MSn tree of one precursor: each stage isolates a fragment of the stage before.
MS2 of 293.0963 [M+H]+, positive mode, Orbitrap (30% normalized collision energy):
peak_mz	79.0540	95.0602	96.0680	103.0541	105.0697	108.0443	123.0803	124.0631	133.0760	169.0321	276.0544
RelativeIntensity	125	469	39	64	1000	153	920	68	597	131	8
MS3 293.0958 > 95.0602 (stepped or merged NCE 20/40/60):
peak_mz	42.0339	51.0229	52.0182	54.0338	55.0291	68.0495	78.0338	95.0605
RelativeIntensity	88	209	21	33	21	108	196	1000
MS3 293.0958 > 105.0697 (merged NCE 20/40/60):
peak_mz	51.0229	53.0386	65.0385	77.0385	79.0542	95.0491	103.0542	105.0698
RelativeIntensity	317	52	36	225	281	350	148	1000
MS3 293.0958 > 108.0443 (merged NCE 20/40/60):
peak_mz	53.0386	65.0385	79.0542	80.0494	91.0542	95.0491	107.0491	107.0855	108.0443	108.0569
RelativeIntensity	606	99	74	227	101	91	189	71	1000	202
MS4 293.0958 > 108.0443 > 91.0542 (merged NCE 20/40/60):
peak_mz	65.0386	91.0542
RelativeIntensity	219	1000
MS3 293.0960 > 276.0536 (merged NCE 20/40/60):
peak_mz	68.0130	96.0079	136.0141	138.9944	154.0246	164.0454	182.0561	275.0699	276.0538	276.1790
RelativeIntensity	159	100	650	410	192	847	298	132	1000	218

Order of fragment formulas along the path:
C14H17N2O3S+ -(C9H10O3S)-> C5H7N2+
C14H17N2O3S+ -(C6H8N2O3S)-> C8H9+
C14H17N2O3S+ -(C8H11NO2S)-> C6H6NO+
{"formula": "C14H16N2O3S", "smiles": "Cc1ccc(S(=O)(=O)Nc2nocc2C2CC2)cc1C"}
